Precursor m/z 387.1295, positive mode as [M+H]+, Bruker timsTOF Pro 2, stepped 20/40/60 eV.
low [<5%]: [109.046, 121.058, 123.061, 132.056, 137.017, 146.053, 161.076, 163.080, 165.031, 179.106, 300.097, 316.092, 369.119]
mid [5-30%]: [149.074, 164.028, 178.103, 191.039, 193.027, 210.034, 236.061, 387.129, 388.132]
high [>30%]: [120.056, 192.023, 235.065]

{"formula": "C19H19FN4O2S", "smiles": "Cc1cc(C2CN(C(=O)c3csc(-c4cnn(C)c4)n3)CCO2)ccc1F"}
